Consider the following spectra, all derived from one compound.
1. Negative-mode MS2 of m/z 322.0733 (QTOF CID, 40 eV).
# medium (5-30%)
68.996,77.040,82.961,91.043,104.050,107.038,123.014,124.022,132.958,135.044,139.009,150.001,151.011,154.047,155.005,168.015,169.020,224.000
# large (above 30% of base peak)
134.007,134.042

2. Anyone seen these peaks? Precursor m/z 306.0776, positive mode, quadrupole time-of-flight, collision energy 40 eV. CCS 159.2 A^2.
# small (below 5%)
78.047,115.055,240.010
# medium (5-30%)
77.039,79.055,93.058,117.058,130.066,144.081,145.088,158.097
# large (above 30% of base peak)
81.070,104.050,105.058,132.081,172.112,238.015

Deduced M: 323.0806 from 322.0733 as [M-H]-, 323.0809 from 306.0776 as [M+H-H2O]+.
{"formula": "C13H16F3NO3S", "fragments": "from the [M-H]- precursor, 224.000 C7H5F3NO2S-, 169.020 C7H7NO2S-, 123.014 C6H5NS-, 77.040 C6H5-, 68.996 CF3-", "smiles": "O=S(=O)(c1ccccc1NCC1(O)CCCC1)C(F)(F)F"}
